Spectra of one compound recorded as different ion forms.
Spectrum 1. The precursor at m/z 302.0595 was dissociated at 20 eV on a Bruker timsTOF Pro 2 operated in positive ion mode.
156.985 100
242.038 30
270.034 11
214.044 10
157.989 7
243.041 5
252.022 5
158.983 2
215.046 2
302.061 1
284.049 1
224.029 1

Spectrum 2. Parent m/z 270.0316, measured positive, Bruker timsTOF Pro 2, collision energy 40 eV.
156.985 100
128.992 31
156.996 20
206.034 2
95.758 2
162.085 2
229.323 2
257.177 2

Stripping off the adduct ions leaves 301.0522 from 302.0595 as [M+H]+, 301.0505 from 270.0316 as [M+H-CH3OH]+.
Provide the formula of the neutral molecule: C13H13ClFNO4
Dominant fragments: from the [M+H-CH3OH]+ precursor, 156.985 C7H3ClFO+, 128.992 C6H3ClF+
Resolved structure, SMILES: COC(=O)C1(NC(=O)c2cccc(Cl)c2F)CC(O)C1
